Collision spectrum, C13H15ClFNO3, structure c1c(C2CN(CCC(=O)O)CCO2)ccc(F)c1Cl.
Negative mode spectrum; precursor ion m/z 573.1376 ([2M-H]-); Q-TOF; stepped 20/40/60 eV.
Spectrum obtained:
286.065:100, 214.044:2, 159.002:12, 128.991:5
